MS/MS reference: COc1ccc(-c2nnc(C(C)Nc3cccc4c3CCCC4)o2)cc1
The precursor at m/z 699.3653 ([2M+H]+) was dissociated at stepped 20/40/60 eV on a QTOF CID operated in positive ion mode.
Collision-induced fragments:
174.1274:100 203.0846:13 237.0945:11 350.1861:60
CCS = 252.8
